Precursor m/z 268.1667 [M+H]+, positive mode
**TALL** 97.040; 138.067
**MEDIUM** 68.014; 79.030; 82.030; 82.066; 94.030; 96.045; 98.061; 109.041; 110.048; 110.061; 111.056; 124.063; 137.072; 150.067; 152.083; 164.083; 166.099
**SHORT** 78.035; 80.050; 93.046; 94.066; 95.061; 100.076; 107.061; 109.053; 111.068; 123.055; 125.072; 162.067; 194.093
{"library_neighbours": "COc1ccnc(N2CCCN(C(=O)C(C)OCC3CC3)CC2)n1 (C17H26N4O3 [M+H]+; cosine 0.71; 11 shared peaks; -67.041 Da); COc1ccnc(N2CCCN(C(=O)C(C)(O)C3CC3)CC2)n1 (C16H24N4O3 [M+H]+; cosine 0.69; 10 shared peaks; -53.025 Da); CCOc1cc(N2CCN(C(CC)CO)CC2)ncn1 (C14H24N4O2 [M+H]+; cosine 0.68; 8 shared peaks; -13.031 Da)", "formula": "C13H21N3O3", "smiles": "CCOc1cc(N2CCOC(COC)C2)nc(C)n1", "instrument": "Bruker timsTOF Pro 2", "collision_energy": "60 eV"}
